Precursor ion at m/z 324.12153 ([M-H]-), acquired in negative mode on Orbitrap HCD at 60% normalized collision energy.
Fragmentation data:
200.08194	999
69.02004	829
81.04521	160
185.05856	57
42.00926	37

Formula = C15H15N7O2
Groups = amide; ketone; benzene ring; imidazole
Smiles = Cn1ccnc1C(=O)c1ccc(NC(=O)CCn2cnnn2)cc1
